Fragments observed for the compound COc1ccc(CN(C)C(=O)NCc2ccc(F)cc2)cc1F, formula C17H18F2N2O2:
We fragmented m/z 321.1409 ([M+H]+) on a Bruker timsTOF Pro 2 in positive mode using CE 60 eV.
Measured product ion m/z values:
77.039/53
83.030/6
91.054/8
95.030/3
96.037/27
105.034/27
109.045/25
124.032/13
139.056/100
